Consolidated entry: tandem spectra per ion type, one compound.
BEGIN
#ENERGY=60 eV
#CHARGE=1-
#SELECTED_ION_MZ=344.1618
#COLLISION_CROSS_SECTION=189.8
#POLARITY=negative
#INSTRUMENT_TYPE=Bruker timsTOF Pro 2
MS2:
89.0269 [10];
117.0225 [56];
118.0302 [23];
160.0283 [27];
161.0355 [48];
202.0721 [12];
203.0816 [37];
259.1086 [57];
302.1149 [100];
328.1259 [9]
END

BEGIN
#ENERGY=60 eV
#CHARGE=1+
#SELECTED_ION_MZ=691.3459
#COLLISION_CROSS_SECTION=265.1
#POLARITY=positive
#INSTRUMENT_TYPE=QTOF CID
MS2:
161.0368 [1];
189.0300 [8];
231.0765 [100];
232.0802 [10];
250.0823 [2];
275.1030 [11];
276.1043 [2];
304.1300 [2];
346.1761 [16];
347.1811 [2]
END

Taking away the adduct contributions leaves 345.1691 from 344.1618 as [M-H]-, 345.1693 from 691.3459 as [2M+H]+.
FORMULA	C18H23N3O4
FRAGMENTS	from the [2M+H]+ precursor, 346.1761 C18H24N3O4+, 275.1030 C14H15N2O4+, 231.0765 C12H11N2O3+, 189.0300 C9H5N2O3+
SMILES	c1(=O)c2ccc(C(=O)N3CCOC(CC)C3)cc2[nH]c(=O)n1C(C)C
